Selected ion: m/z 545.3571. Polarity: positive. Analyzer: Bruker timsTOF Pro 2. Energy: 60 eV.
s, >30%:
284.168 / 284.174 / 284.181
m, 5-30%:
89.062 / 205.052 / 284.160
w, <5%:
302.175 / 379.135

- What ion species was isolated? [2M+Na]+
- Exact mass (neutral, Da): 261.1841
- Which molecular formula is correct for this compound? C15H23N3O
